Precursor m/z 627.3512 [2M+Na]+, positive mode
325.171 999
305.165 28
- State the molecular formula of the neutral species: C15H24F2N2O2
- Instrument: Bruker timsTOF Pro 2
- Which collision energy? 20/40/60 eV combined
- CCS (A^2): 244.6
